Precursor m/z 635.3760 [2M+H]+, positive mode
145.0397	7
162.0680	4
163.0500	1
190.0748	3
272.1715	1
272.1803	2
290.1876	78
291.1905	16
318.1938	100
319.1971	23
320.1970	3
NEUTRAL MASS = 317.1852
FORMULA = C16H23N5O2
SMILES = CC(C)(C)CCC(CO)NC(=O)c1cncc(-n2ccnn2)c1
INSTRUMENT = Bruker timsTOF Pro 2
COLLISION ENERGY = 40 eV
CCS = 252.5
